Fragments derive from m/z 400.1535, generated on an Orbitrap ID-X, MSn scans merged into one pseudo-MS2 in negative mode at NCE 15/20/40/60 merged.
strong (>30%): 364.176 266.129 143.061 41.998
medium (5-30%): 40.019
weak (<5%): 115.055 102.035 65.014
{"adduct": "[M+Cl]-", "neutral_mass": "365.1852", "formula": "C20H23N5O2", "fragments": "364.176 C20H22N5O2-, 266.129 C16H16N3O-, 143.061 C9H7N2-, 41.998 CNO-", "diagnostic_ions": "41.998 = cyanate", "name": "N-[1-(3-ETHYL-1,2,4-OXADIAZOL-5-YL)CYCLOHEXYL]-3-PHENYL-1H-PYRAZOLE-5-CARBOXAMIDE", "smiles": "C1CCCCC1(NC(=O)c1cc(-c2ccccc2)n[nH]1)c1nc(CC)no1"}
